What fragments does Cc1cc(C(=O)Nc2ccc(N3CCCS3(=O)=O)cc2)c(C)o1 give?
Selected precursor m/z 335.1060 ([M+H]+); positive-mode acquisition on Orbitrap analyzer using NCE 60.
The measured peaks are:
43.0179;6 53.0386;5(C4H5+) 81.0335;12(C5H5O+) 95.0493;3(C6H7O+) 96.0440;3(C5H6NO+) 97.0648;10(C6H9O+) 119.0605;2(C7H7N2+) 123.0442;100(C7H7O2+) 145.0763;6(C9H9N2+) 147.0920;4(C9H11N2+) 211.0546;6(C9H11N2O2S+)
